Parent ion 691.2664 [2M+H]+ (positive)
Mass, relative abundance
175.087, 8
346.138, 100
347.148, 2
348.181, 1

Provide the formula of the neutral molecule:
C18H17F2N3O2
Assign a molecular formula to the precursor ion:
C36H35F4N6O4+
SMILES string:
CN1C(=O)CC(NC(=O)Cc2ccc(F)cc2F)C1c1cccnc1
Instrument:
Bruker timsTOF Pro 2
Energy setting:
stepped 20/40 eV
CCS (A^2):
260.0
